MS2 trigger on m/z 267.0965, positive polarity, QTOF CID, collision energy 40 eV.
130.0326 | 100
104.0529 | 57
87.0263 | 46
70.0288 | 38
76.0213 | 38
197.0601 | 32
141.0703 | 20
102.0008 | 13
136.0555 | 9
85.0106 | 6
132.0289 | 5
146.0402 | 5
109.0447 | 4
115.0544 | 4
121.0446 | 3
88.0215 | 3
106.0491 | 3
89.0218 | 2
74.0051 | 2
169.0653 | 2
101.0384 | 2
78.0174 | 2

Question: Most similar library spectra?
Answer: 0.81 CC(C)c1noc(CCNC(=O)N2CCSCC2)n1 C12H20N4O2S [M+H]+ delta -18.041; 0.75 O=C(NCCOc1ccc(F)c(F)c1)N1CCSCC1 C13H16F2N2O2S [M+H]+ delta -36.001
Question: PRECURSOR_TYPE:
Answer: [M+H-CH3OH]+
Question: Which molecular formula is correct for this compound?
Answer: C14H19FN2O2S
Question: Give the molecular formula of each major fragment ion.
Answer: 136.0555 C8H7FN+, 130.0326 C5H8NOS+, 104.0529 C4H10NS+, 102.0008 C3H4NOS+, 87.0263 C4H7S+, 85.0106 C4H5S+, 76.0213 C2H6NS+, 70.0288 C3H4NO+
Question: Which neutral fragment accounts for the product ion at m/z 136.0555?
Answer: C5H9NOS
Question: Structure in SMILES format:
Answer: COC(CNC(=O)N1CCSCC1)c1ccc(F)cc1
